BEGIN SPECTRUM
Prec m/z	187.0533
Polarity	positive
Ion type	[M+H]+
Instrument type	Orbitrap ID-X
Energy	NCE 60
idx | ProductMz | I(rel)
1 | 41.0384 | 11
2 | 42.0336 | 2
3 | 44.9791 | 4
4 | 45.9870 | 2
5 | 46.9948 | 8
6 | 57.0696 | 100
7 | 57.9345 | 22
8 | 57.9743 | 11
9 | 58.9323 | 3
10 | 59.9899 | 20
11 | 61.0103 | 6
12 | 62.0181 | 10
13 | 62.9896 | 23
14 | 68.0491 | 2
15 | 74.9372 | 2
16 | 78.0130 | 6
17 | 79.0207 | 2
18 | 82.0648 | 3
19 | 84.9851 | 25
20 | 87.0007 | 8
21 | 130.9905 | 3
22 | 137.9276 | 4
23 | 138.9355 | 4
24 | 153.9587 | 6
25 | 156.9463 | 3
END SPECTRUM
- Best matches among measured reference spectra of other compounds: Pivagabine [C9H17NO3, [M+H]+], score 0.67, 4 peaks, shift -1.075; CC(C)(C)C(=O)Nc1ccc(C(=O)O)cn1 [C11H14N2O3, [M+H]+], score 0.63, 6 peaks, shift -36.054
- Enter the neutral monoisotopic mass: 186.0463
- Identify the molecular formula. C7H10N2O2S
- Interpreted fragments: 87.0007 C2H3N2S+, 84.9851 C2HN2S+, 57.0696 C4H9+, 41.0384 C3H5+
- Any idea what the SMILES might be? CC(C)(C)c1nnc(C(=O)O)s1
